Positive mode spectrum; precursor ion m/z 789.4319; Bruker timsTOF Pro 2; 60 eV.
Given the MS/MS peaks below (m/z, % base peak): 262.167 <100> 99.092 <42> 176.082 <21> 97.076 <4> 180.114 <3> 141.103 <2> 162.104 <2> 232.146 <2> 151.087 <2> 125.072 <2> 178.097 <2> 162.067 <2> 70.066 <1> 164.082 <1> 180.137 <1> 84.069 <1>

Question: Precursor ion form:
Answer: [2M+H]+
Question: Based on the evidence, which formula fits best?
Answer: C21H26N6O2
Question: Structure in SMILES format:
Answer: Cc1cccc(NC(=O)N2CCN(Cc3cc(-c4cnn(C)c4C)no3)CC2)c1
